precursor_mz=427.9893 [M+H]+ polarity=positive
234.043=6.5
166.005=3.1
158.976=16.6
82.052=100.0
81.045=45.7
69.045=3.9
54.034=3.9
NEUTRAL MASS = 426.9813
FORMULA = C18H13Cl4N3O
FRAGMENTS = 158.976 C7H5Cl2+, 82.052 C4H6N2+, 81.045 C4H5N2+
RDBE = 12
CLASS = Benzene and substituted derivatives / Halobenzenes
SMILES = c1(Cl)cc(Cl)ccc1C(Cn1ccnc1)=NOCc1ccc(Cl)cc1Cl
NAME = oxiconazole
INSTRUMENT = Orbitrap ID-X
COLLISION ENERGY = NCE 60%
